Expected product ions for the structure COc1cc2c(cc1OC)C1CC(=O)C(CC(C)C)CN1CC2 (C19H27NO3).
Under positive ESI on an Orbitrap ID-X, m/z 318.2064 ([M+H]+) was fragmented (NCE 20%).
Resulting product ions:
165.0908|8 C10H13O2+
220.1329|28 C13H18NO2+
276.1953|2 C17H26NO2+
318.2058|100 C19H28NO3+
